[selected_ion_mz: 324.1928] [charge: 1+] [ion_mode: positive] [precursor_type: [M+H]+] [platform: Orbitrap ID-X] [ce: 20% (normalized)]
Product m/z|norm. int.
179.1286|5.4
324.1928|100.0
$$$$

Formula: C17H21N7
Groups: nitrile, pyridine, piperazine, pyrimidine
Smiles: CCNc1cc(C)nc(N2CCN(c3cc(C#N)ccn3)CC2)n1
